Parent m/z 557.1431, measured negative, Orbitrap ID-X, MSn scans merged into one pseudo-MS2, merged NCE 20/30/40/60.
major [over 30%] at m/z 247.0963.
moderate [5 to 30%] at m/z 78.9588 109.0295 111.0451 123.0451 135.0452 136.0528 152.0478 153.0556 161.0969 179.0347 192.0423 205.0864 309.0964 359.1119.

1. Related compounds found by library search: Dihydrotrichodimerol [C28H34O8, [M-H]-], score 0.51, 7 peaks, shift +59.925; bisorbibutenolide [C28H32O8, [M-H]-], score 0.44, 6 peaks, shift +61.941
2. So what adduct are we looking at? [M+Cl]-
3. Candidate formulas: C25H30O12 (-0.1 ppm), C27H33ClF2N2S2 (-0.9 ppm), C20H27FN10O2S2 (-1.3 ppm), C20H29F6N2O5P (+3.6 ppm); 246 CHNOPSFCl formulas within 5 ppm
4. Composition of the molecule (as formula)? C25H30O12
5. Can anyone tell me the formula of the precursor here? C25H30ClO12-
6. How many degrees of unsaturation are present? 11
7. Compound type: Phenylpropanoids and polyketides / Tannins
8. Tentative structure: OCC1OC(Oc2cc(OC(=O)c3c(C)cc(OC)cc3OC)cc(C)c2C(=O)OC)C(O)C(O)C1O
